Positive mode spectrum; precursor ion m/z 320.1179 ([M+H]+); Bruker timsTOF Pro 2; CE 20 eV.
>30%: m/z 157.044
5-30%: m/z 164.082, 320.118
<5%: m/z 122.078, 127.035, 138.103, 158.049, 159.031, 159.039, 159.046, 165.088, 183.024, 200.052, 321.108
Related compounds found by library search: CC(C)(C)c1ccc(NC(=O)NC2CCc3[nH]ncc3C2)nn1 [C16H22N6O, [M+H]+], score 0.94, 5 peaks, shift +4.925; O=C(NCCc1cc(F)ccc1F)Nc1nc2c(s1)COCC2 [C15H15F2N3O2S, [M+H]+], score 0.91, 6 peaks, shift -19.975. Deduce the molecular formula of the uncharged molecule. C14H17N5O2S. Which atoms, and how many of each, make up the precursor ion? C14H18N5O2S+. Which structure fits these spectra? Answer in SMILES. C1COCc2sc(NC(=O)NC3CCc4[nH]ncc4C3)nc21.
